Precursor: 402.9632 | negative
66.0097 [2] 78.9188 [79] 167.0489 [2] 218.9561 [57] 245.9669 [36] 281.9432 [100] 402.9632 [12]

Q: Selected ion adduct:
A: [M-H]-
Q: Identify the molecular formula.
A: C13H14BrClN4O2S
Q: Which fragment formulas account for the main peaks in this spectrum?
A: 281.9432 C10H6BrClN3-, 245.9669 C10H5BrN3-, 78.9188 Br-
Q: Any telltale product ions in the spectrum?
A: 78.9188 = bromide
Q: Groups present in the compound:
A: sulfonamide; benzene ring; pyrimidine; aryl chloride; aryl bromide
Q: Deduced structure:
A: CCCNS(=O)(=O)Nc1ncnc(Cl)c1-c1ccc(Br)cc1
Q: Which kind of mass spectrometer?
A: Orbitrap ID-X, MSn scans merged into one pseudo-MS2
Q: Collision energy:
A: merged NCE 20/30/40/60
